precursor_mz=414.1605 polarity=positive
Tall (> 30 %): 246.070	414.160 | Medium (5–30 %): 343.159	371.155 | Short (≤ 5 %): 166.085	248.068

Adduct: [M+H-NH3]+
Formula: C20H26N6O3S
Fragments: 371.155 C19H23N4O2S+; 343.159 C18H23N4OS+; 246.070 C12H12N3OS+; 166.085 C9H12NO2+
Smiles: CCc1ccccc1-n1cnnc1SCC(=O)NC1CCC(C(=O)NC(N)=O)CC1
Instrument: Bruker timsTOF Pro 2
Collision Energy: 20 eV
Ccs: 208.5
